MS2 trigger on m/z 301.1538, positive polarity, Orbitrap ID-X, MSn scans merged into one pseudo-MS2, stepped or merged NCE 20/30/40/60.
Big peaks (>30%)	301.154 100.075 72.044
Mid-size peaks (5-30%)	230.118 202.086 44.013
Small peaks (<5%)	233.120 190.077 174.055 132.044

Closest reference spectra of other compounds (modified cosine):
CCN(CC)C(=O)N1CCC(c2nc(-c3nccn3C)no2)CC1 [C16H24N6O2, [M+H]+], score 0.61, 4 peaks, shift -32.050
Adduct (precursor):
[M+H]+
Computed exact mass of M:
300.1474
Formula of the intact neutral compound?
C17H20N2O3
Precursor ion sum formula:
C17H21N2O3+
Can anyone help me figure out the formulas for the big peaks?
202.086 C12H12NO2+, 100.075 C5H10NO+, 72.044 C3H6NO+
Which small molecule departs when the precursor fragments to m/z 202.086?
C5H9NO
Key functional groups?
carbamate; benzene ring; pyridine
SMILES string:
CCN(CC)C(=O)Oc1cc(=O)n2c3c(cccc13)CCC2
Compound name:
5-oxo-2,3-dihydro-1H,5H-pyrido[3,2,1-ij]quinolin-7-yl diethylcarbamate
